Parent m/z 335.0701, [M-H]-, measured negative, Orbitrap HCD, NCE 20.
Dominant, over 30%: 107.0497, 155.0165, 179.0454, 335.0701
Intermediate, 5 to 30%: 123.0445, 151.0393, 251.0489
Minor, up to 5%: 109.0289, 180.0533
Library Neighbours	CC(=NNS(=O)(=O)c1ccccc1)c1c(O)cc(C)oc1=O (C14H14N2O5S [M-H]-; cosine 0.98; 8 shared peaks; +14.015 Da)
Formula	C15H16N2O5S
Fragments	251.0489 C11H11N2O3S-, 180.0533 C8H8N2O3-, 179.0454 C8H7N2O3-, 155.0165 C7H7O2S-, 151.0393 C8H7O3-, 123.0445 C7H7O2-, 107.0497 C7H7O-
Smiles	CC(=O)c1c(NNS(=O)(=O)c2ccc(C)cc2)oc(C)cc1=O
